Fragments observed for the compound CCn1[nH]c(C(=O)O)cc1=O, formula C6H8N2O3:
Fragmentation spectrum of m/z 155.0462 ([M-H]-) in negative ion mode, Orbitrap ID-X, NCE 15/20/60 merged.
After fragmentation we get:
155.0459:33 111.0561:13 69.0453:7 41.9981:52 40.0188:100
